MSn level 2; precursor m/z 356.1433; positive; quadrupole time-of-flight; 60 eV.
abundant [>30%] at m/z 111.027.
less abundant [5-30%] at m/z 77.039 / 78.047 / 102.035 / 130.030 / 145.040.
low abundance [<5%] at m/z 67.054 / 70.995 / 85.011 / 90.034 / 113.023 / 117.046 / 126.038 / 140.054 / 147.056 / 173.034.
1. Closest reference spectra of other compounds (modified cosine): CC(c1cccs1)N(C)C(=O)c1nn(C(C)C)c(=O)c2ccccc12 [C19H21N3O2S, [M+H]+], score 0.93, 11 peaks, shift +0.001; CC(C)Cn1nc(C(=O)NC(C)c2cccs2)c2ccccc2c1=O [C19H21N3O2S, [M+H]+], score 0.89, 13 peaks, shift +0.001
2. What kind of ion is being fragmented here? [M+H]+
3. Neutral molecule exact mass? 355.1354
4. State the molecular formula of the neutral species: C19H21N3O2S
5. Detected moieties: amide; benzene ring; thiophene
6. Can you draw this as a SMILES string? CCCn1nc(C(=O)N(C)Cc2sccc2C)c2ccccc2c1=O
7. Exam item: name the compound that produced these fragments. N-methyl-N-[(3-methylthiophen-2-yl)methyl]-4-oxo-3-propyl-3,4-dihydrophthalazine-1-carboxamide
